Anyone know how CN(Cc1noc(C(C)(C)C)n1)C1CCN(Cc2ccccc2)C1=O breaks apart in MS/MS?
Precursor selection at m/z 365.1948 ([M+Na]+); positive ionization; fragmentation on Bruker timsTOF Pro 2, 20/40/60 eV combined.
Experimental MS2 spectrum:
# DOMINANT
217.134 [C13H17N2O+]; 365.195 [C19H26N4NaO2+]
# INTERMEDIATE
72.081 [C4H10N+]; 91.054 [C7H7+]; 162.128; 189.139 [C12H17N2+]
# MINOR
189.145; 198.067
